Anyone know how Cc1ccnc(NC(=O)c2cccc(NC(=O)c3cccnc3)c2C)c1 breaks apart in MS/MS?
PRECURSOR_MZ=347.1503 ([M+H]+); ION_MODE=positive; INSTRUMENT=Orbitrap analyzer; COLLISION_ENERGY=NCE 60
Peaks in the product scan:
- over 30%: 106.0285, 110.0598, 211.0863, 239.0812
- 5 to 30%: 65.0384, 78.0336, 79.0540, 92.0492, 104.0492, 107.0489, 132.0442, 160.0390, 220.0867, 221.0708
- up to 5%: 95.0489, 96.0441
